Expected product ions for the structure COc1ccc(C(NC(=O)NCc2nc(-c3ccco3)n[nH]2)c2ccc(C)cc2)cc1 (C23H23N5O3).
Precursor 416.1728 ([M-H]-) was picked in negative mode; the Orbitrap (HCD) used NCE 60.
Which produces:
163.0627	100	C7H7N4O-
147.0440	14	C7H5N3O-
135.0678	20	C6H7N4-
134.0361	3	C6H4N3O-
92.0142	2
41.0142	4	CHN2-
